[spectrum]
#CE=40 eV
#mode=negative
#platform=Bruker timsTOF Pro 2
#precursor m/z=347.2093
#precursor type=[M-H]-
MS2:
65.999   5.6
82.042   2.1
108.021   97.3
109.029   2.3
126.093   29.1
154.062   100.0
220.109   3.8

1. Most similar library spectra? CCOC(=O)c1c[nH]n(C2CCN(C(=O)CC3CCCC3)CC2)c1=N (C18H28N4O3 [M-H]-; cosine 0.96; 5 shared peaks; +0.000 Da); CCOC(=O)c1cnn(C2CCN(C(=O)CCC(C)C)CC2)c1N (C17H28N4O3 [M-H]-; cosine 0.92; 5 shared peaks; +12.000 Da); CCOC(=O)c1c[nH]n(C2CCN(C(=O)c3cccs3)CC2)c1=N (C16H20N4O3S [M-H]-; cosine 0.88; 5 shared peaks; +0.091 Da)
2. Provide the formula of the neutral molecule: C18H28N4O3
3. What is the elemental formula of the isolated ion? C18H27N4O3-
4. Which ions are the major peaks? 220.109 C11H14N3O2-; 154.062 C6H8N3O2-; 126.093 C7H12NO-; 108.021 C4H2N3O-; 65.999 C3NO-
5. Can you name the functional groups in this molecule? ester, amide, piperidine, pyrazole
6. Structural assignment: c1(C(=O)OCC)c[nH]n(C2CCN(C(=O)C3CCCCC3)CC2)c1=N
